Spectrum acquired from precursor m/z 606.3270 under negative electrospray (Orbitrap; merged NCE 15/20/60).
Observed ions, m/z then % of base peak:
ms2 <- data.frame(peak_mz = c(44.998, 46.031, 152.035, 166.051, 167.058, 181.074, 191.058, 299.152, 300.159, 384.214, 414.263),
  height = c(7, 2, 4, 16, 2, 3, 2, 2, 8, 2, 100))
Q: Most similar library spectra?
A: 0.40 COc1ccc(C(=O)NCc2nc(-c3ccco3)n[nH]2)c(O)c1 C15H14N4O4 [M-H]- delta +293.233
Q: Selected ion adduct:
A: [M+HCOO]-
Q: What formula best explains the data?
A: C31H47NO8
Q: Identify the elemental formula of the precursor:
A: C32H48NO10-
Q: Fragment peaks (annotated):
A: 414.263 C25H36NO4-, 300.159 C18H22NO3-, 166.051 C8H8NO3-
Q: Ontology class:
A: Prenol lipids / Sesquiterpenoids
Q: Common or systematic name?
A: 3'-Deoxytalopiericidin A1
Q: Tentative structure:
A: CC=C(C)C(O)C(C)C=C(C)C=CCC(C)=CCc1nc(OC)c(OC)c(OC2OC(C)C(O)C(O)C2O)c1C
